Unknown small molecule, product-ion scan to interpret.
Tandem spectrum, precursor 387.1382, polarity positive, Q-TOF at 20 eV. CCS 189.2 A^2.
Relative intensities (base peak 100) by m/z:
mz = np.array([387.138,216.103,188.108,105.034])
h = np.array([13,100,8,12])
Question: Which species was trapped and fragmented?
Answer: [M+H]+
Question: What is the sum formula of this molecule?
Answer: C20H22N2O4S
Question: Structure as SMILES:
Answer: CS(=O)(=O)c1ccccc1NC(=O)C1CCCN(C(=O)c2ccccc2)C1
